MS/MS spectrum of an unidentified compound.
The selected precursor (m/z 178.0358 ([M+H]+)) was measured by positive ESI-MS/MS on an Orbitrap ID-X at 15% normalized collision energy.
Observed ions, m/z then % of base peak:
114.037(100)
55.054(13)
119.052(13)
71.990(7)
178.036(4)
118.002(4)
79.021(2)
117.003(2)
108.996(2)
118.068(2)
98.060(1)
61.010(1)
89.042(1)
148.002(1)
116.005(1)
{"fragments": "119.052 C5H11OS+; 114.037 C5H8NS+; 71.990 C2H2NS+; 55.054 C4H7+", "formula": "C6H11NOS2", "rdbe": "2", "class": "Organosulfur compounds / Sulfoxides", "smiles": "C[S+]([O-])CCCCN=C=S", "name": "4-Methylsulfinylbutyl isothiocyanate"}
